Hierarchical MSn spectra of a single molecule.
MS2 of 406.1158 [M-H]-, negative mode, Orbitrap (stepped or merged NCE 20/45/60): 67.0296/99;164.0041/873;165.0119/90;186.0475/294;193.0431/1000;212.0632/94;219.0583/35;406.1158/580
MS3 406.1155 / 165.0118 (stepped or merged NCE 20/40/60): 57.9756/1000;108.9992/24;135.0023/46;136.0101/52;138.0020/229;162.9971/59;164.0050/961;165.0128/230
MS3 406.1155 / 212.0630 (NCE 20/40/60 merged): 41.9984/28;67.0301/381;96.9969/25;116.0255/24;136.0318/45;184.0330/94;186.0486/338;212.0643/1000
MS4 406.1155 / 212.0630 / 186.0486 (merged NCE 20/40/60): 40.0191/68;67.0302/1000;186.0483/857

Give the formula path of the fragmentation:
C18H18F2N5O2S-, minus C11H13F2N3O gives C7H5N2OS-
Q: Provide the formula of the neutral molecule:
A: C18H19F2N5O2S
Q: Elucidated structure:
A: CCOc1cccc2sc(N3CCN(c4nc(C(F)F)cc(=O)[nH]4)CC3)nc12
